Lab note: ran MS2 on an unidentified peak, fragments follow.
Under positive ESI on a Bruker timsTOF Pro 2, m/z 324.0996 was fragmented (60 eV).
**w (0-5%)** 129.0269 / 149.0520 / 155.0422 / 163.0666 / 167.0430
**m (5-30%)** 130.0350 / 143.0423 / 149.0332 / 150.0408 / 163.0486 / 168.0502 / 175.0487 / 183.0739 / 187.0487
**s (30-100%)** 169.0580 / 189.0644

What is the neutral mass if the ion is [M+H]+? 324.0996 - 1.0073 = 323.0923 Da.
10 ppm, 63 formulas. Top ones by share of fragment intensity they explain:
C10H10F5N7 +1.7 ppm, 100%
C12H16F3N3O2S +2.4 ppm, 100%
C10H13N9O2S +3.2 ppm, 100%
Fragments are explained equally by C12H16F3N3O2S and C10H10F5N7; identified formula C12H16F3N3O2S (+2.4 ppm, RDBE 5).
Explaining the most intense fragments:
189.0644 C8H8F3N2+, loss of C4H9NO2S
187.0487 C8H6F3N2+, loss of C4H11NO2S
175.0487 C7H6F3N2+, loss of C5H11NO2S
163.0486 C6H6F3N2+, loss of C6H11NO2S
149.0332 C5H4F3N2+, loss of C7H13NO2S
Output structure O=S(=O)(NCC1CCc2nc(C(F)(F)F)cn2C1)C1CC1, formula C12H16F3N3O2S.
